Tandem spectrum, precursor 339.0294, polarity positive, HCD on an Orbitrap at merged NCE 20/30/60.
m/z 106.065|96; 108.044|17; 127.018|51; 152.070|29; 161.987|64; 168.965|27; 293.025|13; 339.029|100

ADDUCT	[M+H]+
CANDIDATE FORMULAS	C15H12Cl2N2O3 (-1.1 ppm), C9H13Cl2N6O2P (+1.9 ppm), C10H10F3N4O2PS (+2.1 ppm), C11H12F2N2O4S2 (+4.3 ppm); 63 CHNOPSFCl formulas within 5 ppm
FORMULA	C15H12Cl2N2O3
FRAGMENTS	293.025 C14H11Cl2N2O+, 161.987 C6H6Cl2N+, 152.070 C8H10NO2+, 106.065 C7H8N+
RDBE	10
SMILES	O=C(O)Cc1ccc(NC(=O)Nc2ccc(Cl)cc2Cl)cc1
